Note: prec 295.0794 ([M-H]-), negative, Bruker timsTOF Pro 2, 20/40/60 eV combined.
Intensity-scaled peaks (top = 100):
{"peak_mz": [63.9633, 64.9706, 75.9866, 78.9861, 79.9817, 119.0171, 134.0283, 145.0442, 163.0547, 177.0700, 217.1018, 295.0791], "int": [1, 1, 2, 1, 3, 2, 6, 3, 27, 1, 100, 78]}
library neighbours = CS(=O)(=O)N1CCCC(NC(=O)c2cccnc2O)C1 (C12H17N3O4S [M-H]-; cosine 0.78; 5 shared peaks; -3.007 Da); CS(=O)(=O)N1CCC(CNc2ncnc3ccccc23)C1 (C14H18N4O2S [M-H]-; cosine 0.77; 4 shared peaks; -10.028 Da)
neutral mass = 296.0864
formula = C10H20N2O4S2
name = N-(1-methanesulfonylpiperidin-3-yl)-1-methylcyclopropane-1-sulfonamide
smiles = CC1(S(=O)(=O)NC2CCCN(S(C)(=O)=O)C2)CC1
